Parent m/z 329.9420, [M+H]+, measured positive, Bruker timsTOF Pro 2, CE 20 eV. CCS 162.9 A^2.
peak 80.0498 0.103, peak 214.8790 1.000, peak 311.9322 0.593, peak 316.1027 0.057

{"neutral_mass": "328.9350", "formula": "C9H9Cl2NO4S2", "precursor_ion": "C9H10Cl2NO4S2+", "fragments": "311.9322 C9H8Cl2NO3S2+; 214.8790 C4HCl2O2S2+; 80.0498 C5H6N+", "neutral_losses": "H2O (water) to 311.9322", "smiles": "O=C(O)C1CC(NS(=O)(=O)c2cc(Cl)sc2Cl)C1"}
